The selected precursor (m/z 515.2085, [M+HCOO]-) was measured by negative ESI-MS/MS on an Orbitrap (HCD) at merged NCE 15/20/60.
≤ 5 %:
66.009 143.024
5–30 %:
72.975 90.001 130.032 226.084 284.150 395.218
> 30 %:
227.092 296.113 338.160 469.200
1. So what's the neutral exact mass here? 470.2100
2. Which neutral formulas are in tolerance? C23H30N6O3S (+0.6 ppm), C22H40ClFO3S2 (+2.5 ppm), C19H36Cl2F4N2O2 (+2.8 ppm), C21H40FO4PS2 (+2.8 ppm); 108 CHNOPSFCl formulas within 5 ppm
3. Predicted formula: C23H30N6O3S
4. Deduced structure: CCCn1c(=O)c2ccc(C(=O)NC3CCCC3)cc2n2c(SCC(=O)NC(C)C)nnc12
